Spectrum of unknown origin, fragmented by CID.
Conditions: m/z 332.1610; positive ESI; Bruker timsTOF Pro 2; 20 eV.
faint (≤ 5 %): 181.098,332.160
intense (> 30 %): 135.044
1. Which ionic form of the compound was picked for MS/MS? [M+H]+
2. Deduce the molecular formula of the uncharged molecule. C17H21N3O4
3. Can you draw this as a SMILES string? CCCc1noc(CCCC(=O)NCc2ccc3c(c2)OCO3)n1
